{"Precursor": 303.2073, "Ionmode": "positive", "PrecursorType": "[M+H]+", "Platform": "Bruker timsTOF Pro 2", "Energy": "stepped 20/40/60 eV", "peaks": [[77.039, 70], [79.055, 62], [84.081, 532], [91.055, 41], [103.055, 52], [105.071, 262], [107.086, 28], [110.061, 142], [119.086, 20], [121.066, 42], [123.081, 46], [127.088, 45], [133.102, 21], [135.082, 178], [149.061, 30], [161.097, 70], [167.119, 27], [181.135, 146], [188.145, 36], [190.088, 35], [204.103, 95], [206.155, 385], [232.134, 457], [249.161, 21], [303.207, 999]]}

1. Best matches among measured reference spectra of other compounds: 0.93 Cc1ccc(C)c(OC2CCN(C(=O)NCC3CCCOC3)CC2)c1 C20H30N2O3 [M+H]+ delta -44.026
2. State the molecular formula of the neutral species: C18H26N2O2
3. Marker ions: 84.081 = tetrahydropyridinium (piperidine type), 77.039 = phenyl
4. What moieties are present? urea; benzene ring; piperidine
5. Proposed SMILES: Cc1ccc(C)c(OC2CCN(C(=O)NCC3CC3)CC2)c1
